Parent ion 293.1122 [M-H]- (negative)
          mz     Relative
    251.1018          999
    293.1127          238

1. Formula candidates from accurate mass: C12H17F3N2O3 (+1.2 ppm), C8H16F2N8S (+2.7 ppm), C16H20FO2P (+3.3 ppm), C8H19N6O4P (-3.6 ppm), C9H18N4O7 (+6.6 ppm); 32 CHNOPSFCl formulas within 10 ppm
2. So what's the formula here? C12H17F3N2O3
3. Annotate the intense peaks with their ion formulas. 251.1018 C10H14F3N2O2-
4. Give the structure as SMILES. CC(=O)N1CC(O)CC1C(=O)NC(C1CC1)C(F)(F)F
5. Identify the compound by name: (2R,4S)-1-acetyl-N-(1-cyclopropyl-2,2,2-trifluoroethyl)-4-hydroxypyrrolidine-2-carboxamide
6. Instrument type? Bruker timsTOF Pro 2
7. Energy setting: 20 eV
8. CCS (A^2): 158.9
